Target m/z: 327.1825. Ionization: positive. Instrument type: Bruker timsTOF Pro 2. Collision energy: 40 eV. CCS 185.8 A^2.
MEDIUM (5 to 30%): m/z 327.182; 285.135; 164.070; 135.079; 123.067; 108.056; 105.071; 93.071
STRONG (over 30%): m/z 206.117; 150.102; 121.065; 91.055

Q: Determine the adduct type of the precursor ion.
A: [M+H]+
Q: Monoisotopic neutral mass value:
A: 326.1743
Q: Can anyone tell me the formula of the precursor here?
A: C18H23N4O2+
Q: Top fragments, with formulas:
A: 285.135 C15H17N4O2+, 135.079 C9H11O+, 123.067 C5H7N4+, 121.065 C8H9O+, 91.055 C7H7+
Q: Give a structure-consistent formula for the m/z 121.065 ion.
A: C8H9O+
Q: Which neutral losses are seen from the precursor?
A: C3H6 (propene) to 285.135
Q: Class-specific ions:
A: 91.055 = benzyl/tropylium
Q: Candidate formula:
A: C18H22N4O2
Q: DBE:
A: 10
Q: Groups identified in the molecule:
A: methoxy; benzene ring; pyrazole
Q: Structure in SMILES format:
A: O(C)c1ccccc1CCc1nc(-c2cn(C)nc2C(C)C)no1
Q: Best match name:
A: 5-[2-(2-methoxyphenyl)ethyl]-3-[1-methyl-3-(propan-2-yl)-1H-pyrazol-4-yl]-1,2,4-oxadiazole
